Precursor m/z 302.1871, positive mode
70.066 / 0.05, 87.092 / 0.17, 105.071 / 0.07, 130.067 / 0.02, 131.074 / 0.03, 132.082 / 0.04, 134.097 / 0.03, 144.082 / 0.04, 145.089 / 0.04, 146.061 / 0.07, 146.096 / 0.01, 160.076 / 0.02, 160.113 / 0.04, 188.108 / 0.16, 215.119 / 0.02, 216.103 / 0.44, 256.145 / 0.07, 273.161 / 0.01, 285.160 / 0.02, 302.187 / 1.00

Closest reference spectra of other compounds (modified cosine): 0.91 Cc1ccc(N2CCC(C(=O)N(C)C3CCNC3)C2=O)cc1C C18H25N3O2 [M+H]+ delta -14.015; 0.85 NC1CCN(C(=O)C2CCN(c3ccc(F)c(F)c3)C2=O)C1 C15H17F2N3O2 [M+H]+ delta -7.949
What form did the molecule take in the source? [M+H]+
Enter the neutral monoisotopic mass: 301.1790
Formulas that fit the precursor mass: C10H23N9S (+0.4 ppm), C9H25ClFN7O (+1.7 ppm), C17H23N3O2 (+2.6 ppm), C12H23F4N3O (+7.0 ppm), C12H21F2N7 (-9.4 ppm); 15 CHNOPSFCl formulas within 10 ppm
Molecular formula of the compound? C17H23N3O2
What's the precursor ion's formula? C17H24N3O2+
Assign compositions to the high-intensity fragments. 256.145 C15H18N3O+; 216.103 C13H14NO2+; 188.108 C12H14NO+; 146.061 C9H8NO+; 145.089 C10H11N+; 105.071 C8H9+; 87.092 C4H11N2+; 70.066 C4H8N+
Compound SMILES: C1CN(c2ccc(C)c(C)c2)C(=O)C1C(=O)N1CCC(N)C1
Best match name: 3-[(3R)-3-aminopyrrolidine-1-carbonyl]-1-(3,4-dimethylphenyl)pyrrolidin-2-one
Which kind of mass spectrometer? Bruker timsTOF Pro 2
CE: 20/40/60 eV combined
